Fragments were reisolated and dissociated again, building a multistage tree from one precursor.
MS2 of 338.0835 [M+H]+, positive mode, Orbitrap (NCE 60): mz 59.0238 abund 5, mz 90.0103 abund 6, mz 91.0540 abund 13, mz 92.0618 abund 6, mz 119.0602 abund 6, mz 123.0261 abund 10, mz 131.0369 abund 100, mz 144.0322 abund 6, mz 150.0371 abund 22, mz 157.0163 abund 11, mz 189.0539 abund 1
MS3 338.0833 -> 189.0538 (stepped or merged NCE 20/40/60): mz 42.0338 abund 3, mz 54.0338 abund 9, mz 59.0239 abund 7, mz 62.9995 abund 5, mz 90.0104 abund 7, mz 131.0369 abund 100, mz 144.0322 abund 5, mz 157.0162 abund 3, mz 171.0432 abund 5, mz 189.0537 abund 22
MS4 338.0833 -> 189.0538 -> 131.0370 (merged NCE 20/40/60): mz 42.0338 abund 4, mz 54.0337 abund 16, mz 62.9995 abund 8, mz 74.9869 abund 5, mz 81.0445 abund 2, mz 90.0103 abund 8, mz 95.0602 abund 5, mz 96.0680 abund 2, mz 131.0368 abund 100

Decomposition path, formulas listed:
C14H17ClN5OS+ -(C8H7NS)-> C6H10ClN4O+ -(CH2N2O)-> C5H8ClN2+
- So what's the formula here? C14H16ClN5OS
- Connectivity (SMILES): Cc1ccc(NC(=S)NNC(=O)c2c(Cl)c(C)nn2C)cc1
